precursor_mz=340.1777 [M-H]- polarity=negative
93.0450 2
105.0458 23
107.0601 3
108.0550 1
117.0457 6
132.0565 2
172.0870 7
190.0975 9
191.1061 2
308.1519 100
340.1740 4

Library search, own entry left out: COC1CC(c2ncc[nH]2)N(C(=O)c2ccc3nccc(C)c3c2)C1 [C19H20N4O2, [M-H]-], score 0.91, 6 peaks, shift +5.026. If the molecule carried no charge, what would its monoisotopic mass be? 341.1852. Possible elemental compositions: C18H23N5O2 (-0.6 ppm), C13H24ClN9 (+1.9 ppm), C13H26F3N5S (-3.3 ppm), C10H28ClN9S (-8.0 ppm); 29 CHNOPSFCl formulas within 10 ppm. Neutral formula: C18H23N5O2. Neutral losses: CH4O (methanol) to 308.1519. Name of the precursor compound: N-(cyclopropylmethyl)-5-[(4R)-2-(1H-imidazol-2-yl)-4-methoxypyrrolidine-1-carbonyl]pyridin-2-amine. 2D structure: COC1CC(c2ncc[nH]2)N(C(=O)c2ccc(NCC3CC3)nc2)C1. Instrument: Bruker timsTOF Pro 2. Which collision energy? 20/40/60 eV combined. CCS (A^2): 191.6.
